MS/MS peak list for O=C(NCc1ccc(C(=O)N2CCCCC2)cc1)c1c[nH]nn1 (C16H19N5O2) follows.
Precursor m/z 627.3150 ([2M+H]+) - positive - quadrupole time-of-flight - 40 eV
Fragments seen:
201.0667, 3 = C11H9N2O2+
202.1230, 17 = C13H16NO+
203.1210, 3
204.1366, 4 = C13H18NO+
286.1539, 9
314.1605, 100 = C16H20N5O2+
Ion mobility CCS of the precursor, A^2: 254.0
